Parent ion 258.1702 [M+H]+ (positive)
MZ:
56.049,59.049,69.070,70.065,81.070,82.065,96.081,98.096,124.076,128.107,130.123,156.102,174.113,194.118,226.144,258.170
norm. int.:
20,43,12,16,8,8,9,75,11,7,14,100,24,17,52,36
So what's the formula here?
C13H23NO4
Functional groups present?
ester; amide; methoxy; piperidine
SMILES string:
CCC(C(=O)OC)C(=O)N1CCC(C)C(OC)C1
Instrument:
Orbitrap ID-X, MSn scans merged into one pseudo-MS2
Collision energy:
stepped or merged NCE 20/30/40/60
